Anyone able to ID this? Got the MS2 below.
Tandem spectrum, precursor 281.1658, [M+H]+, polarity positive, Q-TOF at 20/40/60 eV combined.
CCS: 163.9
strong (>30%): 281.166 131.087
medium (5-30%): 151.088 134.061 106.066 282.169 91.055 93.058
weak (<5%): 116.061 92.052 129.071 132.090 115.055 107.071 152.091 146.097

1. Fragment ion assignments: 151.088 C8H11N2O+; 134.061 C8H8NO+; 131.087 C10H11+; 116.061 C9H8+; 106.066 C7H8N+; 93.058 C6H7N+; 92.052 C6H6N+; 91.055 C7H7+
2. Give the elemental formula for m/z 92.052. C6H6N+
3. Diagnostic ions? 91.055 = benzyl/tropylium
4. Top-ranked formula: C18H20N2O
5. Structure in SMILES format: O=C(CCc1cccnc1)NC1CCCc2ccccc21
